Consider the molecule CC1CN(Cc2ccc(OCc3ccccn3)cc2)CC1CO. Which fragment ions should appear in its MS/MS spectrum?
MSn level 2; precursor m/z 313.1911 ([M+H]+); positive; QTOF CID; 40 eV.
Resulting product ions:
**>30%** 92.050 [C6H6N+]
**5-30%** 170.097 [C12H12N+], 198.092 [C13H12NO+]
**<5%** 65.039 [C5H5+], 117.058 [C8H7N+], 183.069 [C12H9NO+]
Ion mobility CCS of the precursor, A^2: 182.3
